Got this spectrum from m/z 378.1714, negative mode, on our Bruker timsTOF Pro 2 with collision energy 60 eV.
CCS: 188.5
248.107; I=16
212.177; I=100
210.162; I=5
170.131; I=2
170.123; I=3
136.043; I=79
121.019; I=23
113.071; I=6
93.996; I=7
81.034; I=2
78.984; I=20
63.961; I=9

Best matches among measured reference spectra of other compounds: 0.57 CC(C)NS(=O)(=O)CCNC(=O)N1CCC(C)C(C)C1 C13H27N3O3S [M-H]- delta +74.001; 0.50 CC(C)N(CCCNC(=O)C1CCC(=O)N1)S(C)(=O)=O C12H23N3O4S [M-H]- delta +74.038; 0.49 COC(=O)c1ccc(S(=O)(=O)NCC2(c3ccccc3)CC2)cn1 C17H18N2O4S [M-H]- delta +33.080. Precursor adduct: [M+HCOO]-. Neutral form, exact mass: 333.1722. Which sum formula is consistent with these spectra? C14H27N3O4S. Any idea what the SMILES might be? CC(=O)N1CCCC1C(=O)NCCCN(C(C)C)S(C)(=O)=O.
